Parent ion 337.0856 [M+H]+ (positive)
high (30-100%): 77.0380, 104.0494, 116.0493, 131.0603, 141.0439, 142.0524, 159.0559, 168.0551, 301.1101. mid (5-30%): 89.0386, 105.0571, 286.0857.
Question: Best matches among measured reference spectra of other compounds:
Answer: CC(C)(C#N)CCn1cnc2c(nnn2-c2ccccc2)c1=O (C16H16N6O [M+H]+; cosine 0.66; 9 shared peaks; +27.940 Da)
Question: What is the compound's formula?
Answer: C18H13ClN4O
Question: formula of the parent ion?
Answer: C18H14ClN4O+
Question: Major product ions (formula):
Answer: 301.1101 C18H13N4O+; 142.0524 C9H6N2+; 77.0380 C6H5+
Question: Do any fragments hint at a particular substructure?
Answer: 77.0380 = phenyl
Question: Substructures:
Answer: benzene ring; pyridine; pyrazole; pyrimidine
Question: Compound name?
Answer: 2-(1-chloro-2-{pyrazolo[1,5-a]pyridin-3-yl}ethenyl)-8-methyl-3,4-dihydroquinazolin-4-one
Question: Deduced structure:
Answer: Cc1cccc2c(=O)[nH]c(C(Cl)=Cc3cnn4ccccc34)nc12
Question: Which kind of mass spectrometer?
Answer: Bruker timsTOF Pro 2
Question: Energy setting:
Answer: 60 eV
Question: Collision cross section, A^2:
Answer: 176.6
